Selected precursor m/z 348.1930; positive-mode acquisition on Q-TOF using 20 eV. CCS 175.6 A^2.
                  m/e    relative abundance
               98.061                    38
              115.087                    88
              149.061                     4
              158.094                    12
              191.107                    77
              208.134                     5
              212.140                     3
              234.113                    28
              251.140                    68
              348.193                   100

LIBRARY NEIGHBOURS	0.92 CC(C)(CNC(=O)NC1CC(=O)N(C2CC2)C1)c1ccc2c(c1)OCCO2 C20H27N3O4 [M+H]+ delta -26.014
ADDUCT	[M+H]+
NEUTRAL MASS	347.1845
FORMULA	C18H25N3O4
SMILES	CN1CC(NC(=O)NCC(C)(C)c2ccc3c(c2)OCCO3)CC1=O
